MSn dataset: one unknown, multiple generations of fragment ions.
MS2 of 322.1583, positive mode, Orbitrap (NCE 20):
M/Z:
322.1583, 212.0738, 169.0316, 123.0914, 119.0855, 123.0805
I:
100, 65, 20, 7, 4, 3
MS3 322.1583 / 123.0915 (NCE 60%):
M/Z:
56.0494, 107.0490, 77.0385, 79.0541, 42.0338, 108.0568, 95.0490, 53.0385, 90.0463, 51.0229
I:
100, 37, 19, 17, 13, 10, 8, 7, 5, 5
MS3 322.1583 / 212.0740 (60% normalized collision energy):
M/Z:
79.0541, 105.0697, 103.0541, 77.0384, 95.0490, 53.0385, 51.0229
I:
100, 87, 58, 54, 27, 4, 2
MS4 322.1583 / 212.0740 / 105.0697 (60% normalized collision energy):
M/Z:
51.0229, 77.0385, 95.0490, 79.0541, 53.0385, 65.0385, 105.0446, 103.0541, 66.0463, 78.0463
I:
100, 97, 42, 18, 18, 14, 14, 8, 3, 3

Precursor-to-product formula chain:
C16H24N3O2S+, minus C9H13NO2S gives C7H11N2+
C16H24N3O2S+, minus C6H10N2 gives C10H14NO2S+, minus C2H5NO2S gives C8H9+
Fragmented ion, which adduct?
[M+H]+
What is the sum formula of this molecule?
C16H23N3O2S
Candidate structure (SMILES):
Cc1ccc(C)c(S(=O)(=O)N(C)Cc2c(C)nn(C)c2C)c1
